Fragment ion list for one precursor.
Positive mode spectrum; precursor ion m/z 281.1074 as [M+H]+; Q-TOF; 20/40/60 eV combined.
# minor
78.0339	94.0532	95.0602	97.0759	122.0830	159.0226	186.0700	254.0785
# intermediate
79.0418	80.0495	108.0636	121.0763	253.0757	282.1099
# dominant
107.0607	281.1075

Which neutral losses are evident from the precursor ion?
C2H4 (ethylene) to 253.0757
Assigned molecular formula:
C12H16N4O2S
Which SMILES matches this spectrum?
c1(C)nc(S(=O)(=O)N(CC)c2ccncc2)cn1C
